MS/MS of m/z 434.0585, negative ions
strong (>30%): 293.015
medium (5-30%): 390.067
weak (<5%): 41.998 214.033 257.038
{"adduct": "[M-H]-", "neutral_mass": "435.0656", "formula": "C19H18ClN3O5S", "fragments": "390.067 C18H17ClN3O3S-; 293.015 C13H10ClN2O2S-", "class": "Organic acids and derivatives > Carboxylic acids and derivatives > Amino acids, peptides, and analogues", "smiles": "C1(C)(C)SC2C(NC(=O)c3c(-c4ccccc4Cl)noc3C)C(=O)N2C1C(=O)O", "name": "cloxacillin", "instrument": "Orbitrap ID-X", "collision_energy": "NCE 15"}
